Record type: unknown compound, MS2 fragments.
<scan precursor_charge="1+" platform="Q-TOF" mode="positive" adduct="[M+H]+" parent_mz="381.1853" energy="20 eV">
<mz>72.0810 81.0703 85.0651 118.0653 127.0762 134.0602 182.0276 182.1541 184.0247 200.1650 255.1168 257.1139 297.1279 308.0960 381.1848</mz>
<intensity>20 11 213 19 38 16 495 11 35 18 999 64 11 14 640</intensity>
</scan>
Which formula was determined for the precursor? C19H29N2O4S+. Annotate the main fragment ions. 255.1168 C12H19N2O2S+; 182.0276 C8H8NO2S+; 127.0762 C7H11O2+; 85.0651 C5H9O+. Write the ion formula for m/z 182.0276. C8H8NO2S+. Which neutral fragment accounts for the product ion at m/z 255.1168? C7H10O2. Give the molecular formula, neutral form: C19H28N2O4S. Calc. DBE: 7. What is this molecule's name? N,N-diethyl-1-[2-(oxan-2-yl)acetyl]-2,3-dihydro-1H-indole-5-sulfonamide. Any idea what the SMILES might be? C(C)N(CC)S(=O)(=O)c1ccc2c(c1)CCN2C(=O)CC1CCCCO1.
